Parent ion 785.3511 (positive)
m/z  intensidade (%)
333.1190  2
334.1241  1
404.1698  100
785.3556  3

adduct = [2M+Na]+
formula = C20H23N5O3
fragments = 404.1698 C20H23N5NaO3+
instrument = Bruker timsTOF Pro 2
collision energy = 20/40/60 eV combined
ccs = 281.4
